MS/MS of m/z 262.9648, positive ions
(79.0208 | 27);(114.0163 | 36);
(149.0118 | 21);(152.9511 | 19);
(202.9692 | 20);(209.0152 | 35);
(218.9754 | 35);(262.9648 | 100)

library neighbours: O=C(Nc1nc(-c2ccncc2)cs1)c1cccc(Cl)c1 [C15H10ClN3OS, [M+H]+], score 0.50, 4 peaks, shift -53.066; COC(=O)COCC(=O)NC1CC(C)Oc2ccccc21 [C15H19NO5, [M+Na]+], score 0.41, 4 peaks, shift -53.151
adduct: [M+Na]+
neutral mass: 239.9760
formula: C9H5ClN2O2S
fragments: 218.9754 C8H5ClN2NaS+
smiles: O=C(O)c1csc(-c2ncccc2Cl)n1
name: 2-(3-chloropyridin-2-yl)-1,3-thiazole-4-carboxylic acid
instrument: Orbitrap ID-X
collision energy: 20% (normalized)
